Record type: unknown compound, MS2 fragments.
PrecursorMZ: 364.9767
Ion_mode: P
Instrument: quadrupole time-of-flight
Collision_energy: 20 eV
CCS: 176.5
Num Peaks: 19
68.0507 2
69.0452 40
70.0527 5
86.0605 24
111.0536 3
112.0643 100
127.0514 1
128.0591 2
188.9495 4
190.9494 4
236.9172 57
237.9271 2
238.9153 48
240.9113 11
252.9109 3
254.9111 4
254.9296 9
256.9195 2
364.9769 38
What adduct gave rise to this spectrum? [M+H]+
Neutral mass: 363.9687
Precursor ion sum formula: C12H11Cl2N2O5S+
Top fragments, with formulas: 254.9296 C7H5Cl2O4S+, 236.9172 C7H3Cl2O3S+, 188.9495 C7H3Cl2O2+, 112.0643 C5H8N2O+, 70.0527 C3H6N2+, 69.0452 C3H5N2+
What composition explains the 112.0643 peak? C5H8N2O+
If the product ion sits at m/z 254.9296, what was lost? C5H6N2O
Neutral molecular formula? C12H10Cl2N2O5S
double_bond_equivalents: 8
Which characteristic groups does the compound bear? carboxylic acid, aniline nitrogen, sulfonamide, benzene ring, aryl chloride
Enter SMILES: o1nc(C)c(NS(=O)(=O)c2cc(C(=O)O)cc(Cl)c2Cl)c1C
